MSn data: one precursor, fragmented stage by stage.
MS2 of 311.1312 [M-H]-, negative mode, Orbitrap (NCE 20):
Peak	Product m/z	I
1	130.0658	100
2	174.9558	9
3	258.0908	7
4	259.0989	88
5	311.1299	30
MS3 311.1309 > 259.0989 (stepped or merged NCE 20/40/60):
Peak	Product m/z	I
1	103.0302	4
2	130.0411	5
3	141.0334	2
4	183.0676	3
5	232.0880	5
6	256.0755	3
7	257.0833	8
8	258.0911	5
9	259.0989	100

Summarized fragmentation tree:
C17H16FN4O- -(CH5FO)-> C16H11N4-
Formula: C17H17FN4O
Smiles: COC(C)(CNc1ncnc2ncccc12)c1ccccc1F
